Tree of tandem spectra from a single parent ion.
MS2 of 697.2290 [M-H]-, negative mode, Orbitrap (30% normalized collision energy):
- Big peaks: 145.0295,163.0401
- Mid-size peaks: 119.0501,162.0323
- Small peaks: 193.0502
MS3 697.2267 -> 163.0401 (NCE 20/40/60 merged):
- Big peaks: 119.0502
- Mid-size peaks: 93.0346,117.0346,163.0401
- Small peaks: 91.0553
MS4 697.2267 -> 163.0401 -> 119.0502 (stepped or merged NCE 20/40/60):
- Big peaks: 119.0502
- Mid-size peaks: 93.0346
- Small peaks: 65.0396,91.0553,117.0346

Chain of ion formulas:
C39H37O12- -(C30H30O9)-> C9H7O3- -(CO2)-> C8H7O-
Q: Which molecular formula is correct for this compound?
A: C39H38O12
Q: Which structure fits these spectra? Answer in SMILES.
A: c1(OC)cc(C=CCOC(=O)C=Cc2ccc(O)cc2)cc(OC)c1OC(COC(=O)C=Cc1ccc(O)cc1)C(O)c1ccc(O)c(OC)c1
Q: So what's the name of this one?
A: Dadahol A
Q: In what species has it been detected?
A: Artocarpus lacucha, Artocarpus dadah
